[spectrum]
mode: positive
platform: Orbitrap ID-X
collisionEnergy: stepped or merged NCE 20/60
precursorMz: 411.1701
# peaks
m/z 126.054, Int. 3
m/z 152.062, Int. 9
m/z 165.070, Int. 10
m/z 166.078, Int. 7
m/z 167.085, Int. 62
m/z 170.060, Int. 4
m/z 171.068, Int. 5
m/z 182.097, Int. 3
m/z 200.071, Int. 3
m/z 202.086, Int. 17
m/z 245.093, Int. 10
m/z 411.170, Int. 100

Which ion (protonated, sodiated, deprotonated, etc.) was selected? [M+H]+. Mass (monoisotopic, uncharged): 410.1630. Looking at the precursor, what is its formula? C26H23N2O3+. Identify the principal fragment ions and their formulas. 245.093 C13H13N2O3+; 202.086 C12H12NO2+; 167.085 C13H11+; 166.078 C13H10+; 165.070 C13H9+. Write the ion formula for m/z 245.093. C13H13N2O3+. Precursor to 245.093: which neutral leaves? C13H10. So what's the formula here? C26H22N2O3. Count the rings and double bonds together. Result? 17. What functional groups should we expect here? amide; methoxy; benzene ring; pyridine. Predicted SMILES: COc1cc(=O)n(-c2ccccc2)cc1C(=O)NC(c1ccccc1)c1ccccc1.
